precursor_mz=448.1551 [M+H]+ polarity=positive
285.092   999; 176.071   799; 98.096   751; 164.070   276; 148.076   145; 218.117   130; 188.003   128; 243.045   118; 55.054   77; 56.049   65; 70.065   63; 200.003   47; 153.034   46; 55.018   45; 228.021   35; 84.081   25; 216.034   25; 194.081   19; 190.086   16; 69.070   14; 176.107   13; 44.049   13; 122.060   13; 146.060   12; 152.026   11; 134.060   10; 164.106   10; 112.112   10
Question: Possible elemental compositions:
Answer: C23H27Cl2N3O2 (-0.5 ppm), C14H22F5N7O2S (+0.5 ppm), C14H25N9O4S2 (+1.6 ppm), C16H28F2NO9P (+1.9 ppm), C16H32Cl2FN5S2 (+4.0 ppm); 105 CHNOPSFCl formulas within 5 ppm
Question: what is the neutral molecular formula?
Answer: C23H27Cl2N3O2
Question: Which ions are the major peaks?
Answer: 285.092 C14H19Cl2N2+; 176.071 C10H10NO2+; 98.096 C6H12N+
Question: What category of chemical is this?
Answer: Organoheterocyclic compounds > Diazinanes > Piperazines
Question: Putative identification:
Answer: Aripiprazole
Question: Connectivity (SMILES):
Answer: O=C1CCc2ccc(OCCCCN3CCN(c4cccc(Cl)c4Cl)CC3)cc2N1
Question: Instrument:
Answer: Orbitrap ID-X
Question: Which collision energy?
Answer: 45% (normalized)
